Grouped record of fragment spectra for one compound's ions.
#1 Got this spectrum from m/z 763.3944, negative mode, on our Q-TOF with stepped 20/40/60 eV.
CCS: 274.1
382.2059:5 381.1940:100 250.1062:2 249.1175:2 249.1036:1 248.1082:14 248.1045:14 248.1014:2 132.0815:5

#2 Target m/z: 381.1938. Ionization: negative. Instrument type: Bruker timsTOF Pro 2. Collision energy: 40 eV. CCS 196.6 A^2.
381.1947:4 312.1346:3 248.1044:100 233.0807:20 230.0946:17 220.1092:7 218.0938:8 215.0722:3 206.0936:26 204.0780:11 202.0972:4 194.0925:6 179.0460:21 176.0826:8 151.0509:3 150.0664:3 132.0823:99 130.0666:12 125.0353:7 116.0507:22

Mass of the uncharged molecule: 382.2008 from 763.3944 as [2M-H]-; 382.2011 from 381.1938 as [M-H]-.
formula: C21H26N4O3
fragments: from the [2M-H]- precursor, 381.1940 C21H25N4O3-; 248.1045 C12H14N3O3-; 132.0815 C9H10N-
smiles: Cc1nc(N2CCOCC2)[nH]c(=O)c1CCC(=O)N1c2ccccc2CC1C
